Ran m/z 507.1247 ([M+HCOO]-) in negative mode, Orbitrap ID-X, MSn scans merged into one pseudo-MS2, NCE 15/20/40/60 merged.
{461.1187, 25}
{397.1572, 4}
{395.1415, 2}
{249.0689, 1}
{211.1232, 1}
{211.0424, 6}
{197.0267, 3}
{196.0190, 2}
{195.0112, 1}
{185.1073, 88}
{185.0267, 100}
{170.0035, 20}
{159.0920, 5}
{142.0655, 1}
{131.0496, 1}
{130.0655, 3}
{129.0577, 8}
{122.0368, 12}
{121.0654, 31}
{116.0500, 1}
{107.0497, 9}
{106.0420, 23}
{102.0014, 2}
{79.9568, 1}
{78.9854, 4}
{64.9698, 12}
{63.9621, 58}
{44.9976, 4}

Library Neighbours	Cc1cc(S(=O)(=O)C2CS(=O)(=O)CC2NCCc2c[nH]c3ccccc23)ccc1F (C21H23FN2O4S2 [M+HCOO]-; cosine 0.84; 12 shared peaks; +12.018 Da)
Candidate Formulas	C25H19F5O3 (+2.3 ppm), C18H27F4O5PS (+2.6 ppm), C22H26N2O5S2 (-3.9 ppm), C14H28ClFN6O4S2 (-4.6 ppm); 181 CHNOPSFCl formulas within 5 ppm
Formula	C22H26N2O5S2
Fragments	461.1187 C22H25N2O5S2-, 185.1073 C12H13N2-, 185.0267 C8H9O3S-, 170.0035 C7H6O3S-, 121.0654 C8H9O-, 106.0420 C7H6O-, 64.9698 HO2S-, 63.9621 O2S-
Smiles	COc1ccc(S(=O)(=O)C2CS(=O)(=O)CC2NCCc2c[nH]c3ccccc23)cc1C
